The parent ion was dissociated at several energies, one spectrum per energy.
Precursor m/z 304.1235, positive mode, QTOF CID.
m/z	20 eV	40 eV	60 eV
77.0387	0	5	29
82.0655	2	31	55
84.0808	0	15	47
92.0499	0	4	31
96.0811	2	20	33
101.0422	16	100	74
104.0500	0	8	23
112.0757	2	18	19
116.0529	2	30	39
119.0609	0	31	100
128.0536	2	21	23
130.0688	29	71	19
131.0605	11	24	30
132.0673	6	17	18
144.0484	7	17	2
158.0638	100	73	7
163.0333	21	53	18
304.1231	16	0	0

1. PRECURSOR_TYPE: [M+H]+
2. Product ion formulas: 158.0638 C7H12NOS+; 144.0484 C6H10NOS+; 130.0688 C6H12NS+; 128.0536 C6H10NS+; 116.0529 C5H10NS+; 112.0757 C6H10NO+; 101.0422 C5H9S+; 96.0811 C6H10N+
3. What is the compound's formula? C14H17N5OS
4. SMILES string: O=C1NCCCCC1SCc1nnnn1-c1ccccc1
